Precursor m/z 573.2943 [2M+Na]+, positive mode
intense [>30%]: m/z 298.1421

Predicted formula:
C16H21NO3
Precursor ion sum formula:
C32H42N2NaO6+
Instrument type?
Bruker timsTOF Pro 2
Collision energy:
20 eV
Collision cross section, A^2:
229.1
